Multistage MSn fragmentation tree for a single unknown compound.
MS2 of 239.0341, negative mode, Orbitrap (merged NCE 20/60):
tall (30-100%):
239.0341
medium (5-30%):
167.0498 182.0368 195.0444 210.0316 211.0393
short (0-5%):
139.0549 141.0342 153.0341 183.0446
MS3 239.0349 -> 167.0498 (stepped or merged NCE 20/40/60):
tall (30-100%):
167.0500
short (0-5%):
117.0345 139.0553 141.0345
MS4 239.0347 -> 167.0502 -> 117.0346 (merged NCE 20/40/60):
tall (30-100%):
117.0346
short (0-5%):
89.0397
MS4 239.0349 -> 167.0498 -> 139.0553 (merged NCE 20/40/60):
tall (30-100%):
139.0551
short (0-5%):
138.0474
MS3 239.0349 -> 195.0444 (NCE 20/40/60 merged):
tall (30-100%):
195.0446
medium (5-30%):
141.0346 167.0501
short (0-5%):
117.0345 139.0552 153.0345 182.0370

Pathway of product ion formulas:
C14H7O4- -(C2O3)-> C12H7O- -(C4H2)-> C8H5O-
C14H7O4- -(C2O3)-> C12H7O- -(CO)-> C11H7-
C14H7O4- -(CO2)-> C13H7O2-
The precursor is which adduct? [M-H]-
State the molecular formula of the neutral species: C14H8O4
What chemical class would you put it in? Anthracenes / Anthraquinones
Structure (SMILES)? c12ccc(O)cc1C(=O)c1ccc(O)cc1C2=O
Q: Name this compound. 2,6-Dihydroxyanthraquinone
